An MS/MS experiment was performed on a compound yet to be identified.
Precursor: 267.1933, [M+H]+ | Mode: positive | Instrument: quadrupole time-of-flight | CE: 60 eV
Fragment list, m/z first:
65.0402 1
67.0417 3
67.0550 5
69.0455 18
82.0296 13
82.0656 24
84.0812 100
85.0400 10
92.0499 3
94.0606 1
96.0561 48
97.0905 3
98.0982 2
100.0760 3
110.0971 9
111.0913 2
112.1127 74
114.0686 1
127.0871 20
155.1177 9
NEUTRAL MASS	266.1855
PRECURSOR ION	C12H23N6O+
FRAGMENTS	127.0871 C6H11N2O+, 112.1127 C7H14N+, 96.0561 C4H6N3+, 84.0812 C5H10N+, 82.0656 C5H8N+
FORMULA	C12H22N6O
RDBE	5
GROUPS	tertiary amine, urea, pyrrolidine
SMILES	CCN1CCCC1CNC(=O)NCc1ncn(C)n1
